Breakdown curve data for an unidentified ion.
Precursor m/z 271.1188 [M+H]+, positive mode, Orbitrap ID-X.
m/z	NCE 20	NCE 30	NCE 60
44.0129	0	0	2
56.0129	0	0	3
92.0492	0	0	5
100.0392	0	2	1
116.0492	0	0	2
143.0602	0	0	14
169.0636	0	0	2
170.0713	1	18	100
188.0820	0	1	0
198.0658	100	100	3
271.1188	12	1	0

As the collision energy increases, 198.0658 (C11H8N3O+) gives way to 170.0713 (C10H8N3+) as the dominant ion.
Which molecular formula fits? C14H14N4O2
What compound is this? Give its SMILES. O=C(c1cccc(Nc2ncccn2)c1)N1CC(O)C1
